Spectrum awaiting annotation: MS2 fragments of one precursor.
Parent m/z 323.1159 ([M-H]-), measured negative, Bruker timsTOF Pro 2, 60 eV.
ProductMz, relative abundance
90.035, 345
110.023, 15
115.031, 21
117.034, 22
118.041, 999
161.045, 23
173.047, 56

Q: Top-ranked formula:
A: C17H16N4O3
Q: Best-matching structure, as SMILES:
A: O=C(NCC(Cc1ccccc1)C(=O)O)c1ccc2[nH]nnc2c1
